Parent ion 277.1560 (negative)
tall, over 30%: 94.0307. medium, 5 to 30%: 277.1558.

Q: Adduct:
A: [M-H]-
Q: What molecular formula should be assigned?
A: C15H22N2O3
Q: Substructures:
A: amide; pyridine
Q: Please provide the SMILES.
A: CC(C)CC1OCCCC1NC(=O)c1cc[nH]c(=O)c1
Q: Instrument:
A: Bruker timsTOF Pro 2
Q: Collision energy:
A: 40 eV
Q: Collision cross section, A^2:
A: 178.6
